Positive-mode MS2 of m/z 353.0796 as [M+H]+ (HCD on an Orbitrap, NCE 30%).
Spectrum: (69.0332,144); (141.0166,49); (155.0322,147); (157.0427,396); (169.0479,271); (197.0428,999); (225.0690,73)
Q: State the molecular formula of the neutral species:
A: C16H17FN2O2S2
Q: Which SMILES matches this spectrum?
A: C(=O)(CCCSc1ccc(F)cc1)Nc1nc(C)c(C(C)=O)s1
